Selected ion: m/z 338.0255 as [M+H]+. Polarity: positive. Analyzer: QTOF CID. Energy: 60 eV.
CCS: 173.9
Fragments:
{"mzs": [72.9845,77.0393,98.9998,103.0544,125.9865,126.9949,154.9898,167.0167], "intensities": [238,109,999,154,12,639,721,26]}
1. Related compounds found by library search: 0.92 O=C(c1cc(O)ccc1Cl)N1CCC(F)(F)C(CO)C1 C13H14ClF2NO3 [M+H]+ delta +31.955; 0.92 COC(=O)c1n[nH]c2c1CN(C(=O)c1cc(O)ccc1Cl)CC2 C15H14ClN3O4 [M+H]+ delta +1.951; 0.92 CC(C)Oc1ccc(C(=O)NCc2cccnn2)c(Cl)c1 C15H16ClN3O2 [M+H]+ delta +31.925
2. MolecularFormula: C15H12ClNO4S
3. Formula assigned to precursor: C15H13ClNO4S+
4. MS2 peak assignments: 154.9898 C7H4ClO2+, 126.9949 C6H4ClO+, 98.9998 C5H4Cl+
5. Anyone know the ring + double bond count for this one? 10
6. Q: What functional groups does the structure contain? amide; sulfone; phenol; benzene ring; aryl chloride
7. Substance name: 5-chloro-N-(1,1-dioxo-2,3-dihydro-1lambda6-benzothiophen-3-yl)-2-hydroxybenzamide
8. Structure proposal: c1(O)ccc(Cl)cc1C(=O)NC1CS(=O)(=O)c2ccccc21
